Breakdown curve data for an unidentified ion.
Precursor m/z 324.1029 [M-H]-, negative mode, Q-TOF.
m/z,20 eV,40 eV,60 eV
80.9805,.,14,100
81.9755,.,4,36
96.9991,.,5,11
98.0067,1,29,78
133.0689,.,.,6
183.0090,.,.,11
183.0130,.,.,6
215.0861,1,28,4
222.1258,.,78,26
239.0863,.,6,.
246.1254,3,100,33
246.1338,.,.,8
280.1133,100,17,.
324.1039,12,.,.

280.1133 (C13H18N3O2S-) is most intense at low collision energy but is overtaken by 80.9805 (C4HS-) at high collision energy.
Q: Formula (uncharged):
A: C14H19N3O4S
Q: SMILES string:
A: CN(C)C(=O)N1CCC(C(=O)Nc2cc(C(=O)O)cs2)CC1
